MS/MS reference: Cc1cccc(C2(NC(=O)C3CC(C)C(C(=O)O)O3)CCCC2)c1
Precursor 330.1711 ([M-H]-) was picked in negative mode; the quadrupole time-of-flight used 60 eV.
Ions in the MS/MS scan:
81.0334 999 <C5H5O->
98.0605 613 <C5H8NO->
194.1183 368 <C11H16NO2->
171.0690 306 <C11H9NO->
82.0649 288 <C5H8N->
128.0731 263 <C6H10NO2->
164.1060 247
200.1095 149 <C13H14NO->
108.0453 119 <C6H6NO->
194.1101 116
80.0502 105 <C5H6N->
72.9930 81 <C2HO3->
210.1289 71 <C15H16N->
91.0562 66 <C7H7->
228.1413 62 <C15H18NO->
146.0609 61 <C9H8NO->
198.0960 60
92.0498 59 <C6H6N->
139.1143 58
CCS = 192.1
